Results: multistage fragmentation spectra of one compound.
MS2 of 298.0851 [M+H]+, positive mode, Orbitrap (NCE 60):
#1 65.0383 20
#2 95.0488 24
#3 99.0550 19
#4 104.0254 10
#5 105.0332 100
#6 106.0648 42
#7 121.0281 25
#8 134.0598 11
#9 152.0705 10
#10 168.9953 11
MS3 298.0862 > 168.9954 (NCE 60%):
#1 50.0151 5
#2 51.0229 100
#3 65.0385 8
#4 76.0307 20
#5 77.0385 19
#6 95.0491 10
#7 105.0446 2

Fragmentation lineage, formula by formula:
C12H16N3O4S+ -(C5H11N3O)-> C7H5O3S+
Q: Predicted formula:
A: C12H15N3O4S
Q: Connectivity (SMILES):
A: CNC(=O)c1cccc(S(=O)(=O)N2CCNC(=O)C2)c1
